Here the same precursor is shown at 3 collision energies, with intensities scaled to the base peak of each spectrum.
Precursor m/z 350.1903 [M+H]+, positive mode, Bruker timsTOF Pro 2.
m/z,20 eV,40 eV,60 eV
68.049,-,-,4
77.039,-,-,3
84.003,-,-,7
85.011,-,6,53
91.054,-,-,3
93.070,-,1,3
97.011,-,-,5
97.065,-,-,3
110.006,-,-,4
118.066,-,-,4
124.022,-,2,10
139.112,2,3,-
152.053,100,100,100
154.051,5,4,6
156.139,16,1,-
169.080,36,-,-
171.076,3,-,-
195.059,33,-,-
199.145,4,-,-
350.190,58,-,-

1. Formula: C18H27N3O2S
2. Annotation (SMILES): CC(NC(=O)NC1C2CCCOC2C1(C)C)c1csc(C2CC2)n1
3. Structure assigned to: 1-[1-(2-cyclopropyl-1,3-thiazol-4-yl)ethyl]-3-{8,8-dimethyl-2-oxabicyclo[4.2.0]octan-7-yl}urea
